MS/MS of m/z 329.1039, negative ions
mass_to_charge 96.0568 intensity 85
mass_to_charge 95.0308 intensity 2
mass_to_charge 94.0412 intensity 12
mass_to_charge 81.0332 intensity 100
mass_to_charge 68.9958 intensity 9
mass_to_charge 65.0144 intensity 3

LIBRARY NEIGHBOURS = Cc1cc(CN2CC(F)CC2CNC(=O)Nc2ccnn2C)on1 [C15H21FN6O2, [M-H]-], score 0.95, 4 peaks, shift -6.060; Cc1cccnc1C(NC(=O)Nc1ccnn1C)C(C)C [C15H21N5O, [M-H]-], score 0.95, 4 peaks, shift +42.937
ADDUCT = [M-H]-
NEUTRAL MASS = 330.1104
FORMULA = C14H14F4N4O
FRAGMENTS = 96.0568 C4H6N3-, 94.0412 C4H4N3-, 68.9958 CF3-
GROUPS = urea; benzene ring; pyrazole; trifluoromethyl; aryl fluoride
SMILES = C(F)(F)(F)C(C)(NC(=O)Nc1ccnn1C)c1ccc(F)cc1
INSTRUMENT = Bruker timsTOF Pro 2
COLLISION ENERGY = 60 eV
CCS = 169.8
